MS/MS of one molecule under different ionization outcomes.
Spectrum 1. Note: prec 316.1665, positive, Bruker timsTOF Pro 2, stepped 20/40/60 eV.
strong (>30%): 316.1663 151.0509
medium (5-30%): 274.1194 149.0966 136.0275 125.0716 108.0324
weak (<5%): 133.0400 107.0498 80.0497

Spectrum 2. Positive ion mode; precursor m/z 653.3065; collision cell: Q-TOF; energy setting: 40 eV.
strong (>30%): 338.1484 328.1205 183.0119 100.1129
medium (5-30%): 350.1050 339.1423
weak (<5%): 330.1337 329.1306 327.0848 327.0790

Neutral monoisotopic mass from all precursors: 315.1592 from 316.1665 as [M+H]+, 315.1586 from 653.3065 as [2M+Na]+.
Formula: C17H21N3O3
Fragments: from the [2M+Na]+ precursor, 338.1484 C17H21N3NaO3+
Smiles: CC(C)Oc1cccc(CNC(=O)Nc2ccc(=O)n(C)c2)c1
